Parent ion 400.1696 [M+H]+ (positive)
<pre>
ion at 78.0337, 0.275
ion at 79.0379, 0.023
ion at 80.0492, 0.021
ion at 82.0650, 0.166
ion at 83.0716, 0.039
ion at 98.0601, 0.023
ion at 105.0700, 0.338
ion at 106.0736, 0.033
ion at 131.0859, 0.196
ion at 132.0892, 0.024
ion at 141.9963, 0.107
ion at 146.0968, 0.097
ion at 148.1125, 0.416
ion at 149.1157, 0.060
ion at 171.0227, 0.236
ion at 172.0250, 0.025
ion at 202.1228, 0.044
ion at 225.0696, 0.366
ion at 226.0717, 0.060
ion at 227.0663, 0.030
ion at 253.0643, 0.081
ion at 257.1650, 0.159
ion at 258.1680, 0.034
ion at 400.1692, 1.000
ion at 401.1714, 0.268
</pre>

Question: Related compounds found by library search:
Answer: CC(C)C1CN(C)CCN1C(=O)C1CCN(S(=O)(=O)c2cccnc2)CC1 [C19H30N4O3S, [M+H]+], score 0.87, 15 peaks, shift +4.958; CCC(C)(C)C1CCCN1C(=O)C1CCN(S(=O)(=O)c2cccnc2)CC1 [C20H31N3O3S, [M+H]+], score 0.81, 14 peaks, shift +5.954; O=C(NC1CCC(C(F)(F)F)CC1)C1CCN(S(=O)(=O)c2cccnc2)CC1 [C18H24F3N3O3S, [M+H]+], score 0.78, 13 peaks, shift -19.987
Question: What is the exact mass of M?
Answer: 399.1617
Question: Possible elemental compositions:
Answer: C21H25N3O3S (+1.7 ppm), C16H25F4N3O2S (+4.9 ppm), C23H23F2NO3 (-5.7 ppm), C17H27ClN5O2P (+8.1 ppm), C11H20F3N9O4 (+8.2 ppm); 107 CHNOPSFCl formulas within 10 ppm
Question: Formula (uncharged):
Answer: C21H25N3O3S
Question: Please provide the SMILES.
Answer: O=C(C1CCN(S(=O)(=O)c2cccnc2)CC1)N1CCCc2ccccc2C1
Question: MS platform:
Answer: Bruker timsTOF Pro 2
Question: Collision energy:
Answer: stepped 20/40/60 eV
Question: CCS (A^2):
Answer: 184.4
